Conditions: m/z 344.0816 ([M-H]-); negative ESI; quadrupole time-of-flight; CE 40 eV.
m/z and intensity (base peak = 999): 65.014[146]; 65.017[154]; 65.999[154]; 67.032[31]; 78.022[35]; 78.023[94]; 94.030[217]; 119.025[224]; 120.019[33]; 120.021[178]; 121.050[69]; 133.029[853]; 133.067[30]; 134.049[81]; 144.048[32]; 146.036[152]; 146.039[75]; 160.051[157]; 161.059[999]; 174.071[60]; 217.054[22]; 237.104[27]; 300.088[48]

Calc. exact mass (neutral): 345.0880. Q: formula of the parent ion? C17H15ClN3O3-. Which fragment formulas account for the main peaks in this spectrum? 160.051 C8H6N3O-, 146.036 C7H4N3O-, 120.019 C5H2N3O-, 119.025 C6H3N2O-. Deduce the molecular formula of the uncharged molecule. C17H16ClN3O3. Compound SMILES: CC(c1ccccc1Cl)N(C(=O)c1cnc(C(=O)O)cn1)C1CC1.
